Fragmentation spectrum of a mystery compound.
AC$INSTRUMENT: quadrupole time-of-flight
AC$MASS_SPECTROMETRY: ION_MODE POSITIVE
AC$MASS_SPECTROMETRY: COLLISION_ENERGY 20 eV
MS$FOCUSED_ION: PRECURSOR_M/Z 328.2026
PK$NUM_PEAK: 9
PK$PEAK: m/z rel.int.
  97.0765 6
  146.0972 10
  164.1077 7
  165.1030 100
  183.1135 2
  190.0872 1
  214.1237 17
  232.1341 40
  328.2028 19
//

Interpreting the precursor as [M+H]+ gives M = 328.2026 - 1.0073, i.e. 327.1953 Da.
At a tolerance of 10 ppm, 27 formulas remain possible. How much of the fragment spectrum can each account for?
C16H26FN3O3 -1.5 ppm, 68%
C19H25N3O2 +2.0 ppm, 100%
C9H23F2N9O2 +3.2 ppm, 44%
C12H22FN9O +6.7 ppm, 76%
C16H29N3O2S -8.3 ppm, 68%
Result: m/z 190.0872 explained (C11H12NO2+, C19H25N3O2); not explained (C12H22FN9O).
Scoring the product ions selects C19H25N3O2 (mass error +2.0 ppm, RDBE 9).
Interpreting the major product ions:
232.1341 C14H18NO2+, loss of C5H8N2
214.1237 C14H16NO+, loss of C5H10N2O
165.1030 C9H13N2O+, loss of C10H13NO
164.1077 C10H14NO+, loss of C9H12N2O
146.0972 C10H12N+, loss of C9H14N2O2
97.0765 C5H9N2+, loss of C14H17NO2
Compound: Cc1cc(C)n(C(C)CC(=O)N2CCc3ccccc3C2CO)n1; Formula: C19H25N3O2
